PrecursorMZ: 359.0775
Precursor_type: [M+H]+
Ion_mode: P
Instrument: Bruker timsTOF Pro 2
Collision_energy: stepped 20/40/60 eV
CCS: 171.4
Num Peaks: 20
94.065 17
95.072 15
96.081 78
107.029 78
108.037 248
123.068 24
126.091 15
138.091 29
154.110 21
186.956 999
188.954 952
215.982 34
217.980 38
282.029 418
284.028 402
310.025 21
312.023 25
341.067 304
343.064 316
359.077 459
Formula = C15H20BrFN2O2
Fragments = 341.067 C15H19BrFN2O+, 282.029 C13H14BrFN+, 186.956 C7H5BrF+
Smiles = c1(CN2CCCC(O)(CC(=O)NC)C2)cccc(F)c1Br
